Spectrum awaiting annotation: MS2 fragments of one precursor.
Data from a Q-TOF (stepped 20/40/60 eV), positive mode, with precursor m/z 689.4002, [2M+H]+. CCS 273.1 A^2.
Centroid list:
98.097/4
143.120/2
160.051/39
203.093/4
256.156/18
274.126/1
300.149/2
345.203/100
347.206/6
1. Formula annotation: C17H24N6O2
2. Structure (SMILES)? Cc1[nH]nc2ncc(C(=O)N3CCN(C(=O)N(C)C)CC3(C)C)cc12
